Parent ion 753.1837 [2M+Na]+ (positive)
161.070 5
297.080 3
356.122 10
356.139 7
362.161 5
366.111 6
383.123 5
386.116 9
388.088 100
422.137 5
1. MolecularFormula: C17H14F3N3O3
2. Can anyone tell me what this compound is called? N-[1-(2-oxo-2,3-dihydro-1H-1,3-benzodiazol-5-yl)ethyl]-4-(trifluoromethoxy)benzamide
3. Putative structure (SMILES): CC(NC(=O)c1ccc(OC(F)(F)F)cc1)c1ccc2[nH]c(=O)[nH]c2c1
4. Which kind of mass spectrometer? Bruker timsTOF Pro 2
5. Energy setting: 40 eV
6. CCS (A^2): 256.7
